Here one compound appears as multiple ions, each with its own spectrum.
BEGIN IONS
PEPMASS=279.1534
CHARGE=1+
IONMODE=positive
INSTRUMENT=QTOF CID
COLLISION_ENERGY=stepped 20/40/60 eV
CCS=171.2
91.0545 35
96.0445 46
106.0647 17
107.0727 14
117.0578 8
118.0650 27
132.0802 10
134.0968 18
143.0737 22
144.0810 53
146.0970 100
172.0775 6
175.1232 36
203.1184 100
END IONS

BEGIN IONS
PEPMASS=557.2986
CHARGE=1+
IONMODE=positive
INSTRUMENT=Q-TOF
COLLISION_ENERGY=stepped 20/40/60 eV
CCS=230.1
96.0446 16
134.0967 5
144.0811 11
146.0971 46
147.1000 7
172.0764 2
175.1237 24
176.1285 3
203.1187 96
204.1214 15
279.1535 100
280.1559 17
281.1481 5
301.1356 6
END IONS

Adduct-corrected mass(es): 278.1461 from 279.1534 as [M+H]+; 278.1457 from 557.2986 as [2M+H]+.
Question: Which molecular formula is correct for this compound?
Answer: C15H22N2OS
Question: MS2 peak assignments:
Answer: from the [2M+H]+ precursor, 279.1535 C15H23N2OS+, 203.1187 C12H15N2O+, 175.1237 C11H15N2+, 146.0971 C10H12N+, 96.0446 C5H6NO+
Question: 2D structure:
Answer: CC(C)SCc1cccc(NC2CCN(C)C2=O)c1
Question: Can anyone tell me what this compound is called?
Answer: 1-methyl-3-({3-[(propan-2-ylsulfanyl)methyl]phenyl}amino)pyrrolidin-2-one
